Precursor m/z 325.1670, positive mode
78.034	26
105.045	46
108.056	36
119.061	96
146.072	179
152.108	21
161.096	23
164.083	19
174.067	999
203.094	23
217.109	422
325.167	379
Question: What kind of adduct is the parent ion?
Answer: [M+H]+
Question: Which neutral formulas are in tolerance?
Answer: C13H23F3N4S (+0.5 ppm), C18H20N4O2 (+3.4 ppm), C13H26FN2O4P (-5.2 ppm), C15H30ClO3P (-7.4 ppm); 32 CHNOPSFCl formulas within 10 ppm
Question: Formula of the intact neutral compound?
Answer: C18H20N4O2
Question: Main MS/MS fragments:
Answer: 217.109 C11H13N4O+; 174.067 C9H8N3O+; 146.072 C8H8N3+
Question: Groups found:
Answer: amide; benzene ring; pyrazole; pyrimidine
Question: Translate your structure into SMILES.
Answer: Cc1cccc(OCCNC(=O)c2cnc3cc(C)nn3c2C)c1
Question: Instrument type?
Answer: Bruker timsTOF Pro 2
Question: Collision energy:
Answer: stepped 20/40/60 eV
Question: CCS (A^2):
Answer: 177.6
